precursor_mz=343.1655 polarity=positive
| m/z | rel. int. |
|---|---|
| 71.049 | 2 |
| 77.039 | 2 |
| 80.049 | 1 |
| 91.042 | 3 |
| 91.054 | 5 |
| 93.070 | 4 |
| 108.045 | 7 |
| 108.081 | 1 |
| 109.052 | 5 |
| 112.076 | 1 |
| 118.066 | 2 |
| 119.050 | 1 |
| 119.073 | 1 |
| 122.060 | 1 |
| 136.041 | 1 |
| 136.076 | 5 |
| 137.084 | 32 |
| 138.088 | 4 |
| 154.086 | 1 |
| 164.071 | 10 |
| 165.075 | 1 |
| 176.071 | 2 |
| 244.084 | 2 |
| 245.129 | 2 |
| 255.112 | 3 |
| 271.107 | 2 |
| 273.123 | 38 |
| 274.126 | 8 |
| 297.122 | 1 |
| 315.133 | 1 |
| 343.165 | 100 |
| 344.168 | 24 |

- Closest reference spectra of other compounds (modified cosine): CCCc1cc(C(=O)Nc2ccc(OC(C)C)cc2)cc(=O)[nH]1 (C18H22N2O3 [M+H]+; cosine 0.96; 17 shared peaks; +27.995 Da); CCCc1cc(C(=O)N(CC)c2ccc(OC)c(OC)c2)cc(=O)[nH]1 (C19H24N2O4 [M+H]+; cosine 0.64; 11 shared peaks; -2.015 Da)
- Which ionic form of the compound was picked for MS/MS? [M+H]+
- Top-ranked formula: C19H22N2O4
- Exercise: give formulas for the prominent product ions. 273.123 C15H17N2O3+, 164.071 C9H10NO2+, 137.084 C8H11NO+, 136.076 C8H10NO+, 109.052 C6H7NO+, 108.045 C6H6NO+, 93.070 C7H9+, 91.054 C7H7+
- Which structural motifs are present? amide, benzene ring, pyridine
- Any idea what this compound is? 2-oxo-N-[4-(oxolan-3-yloxy)phenyl]-6-propyl-1,2-dihydropyridine-4-carboxamide
- Structure, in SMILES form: CCCc1cc(C(=O)Nc2ccc(OC3CCOC3)cc2)cc(=O)[nH]1
- Instrument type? Bruker timsTOF Pro 2
- Collision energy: 20/40/60 eV combined
- Collision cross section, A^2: 179.4
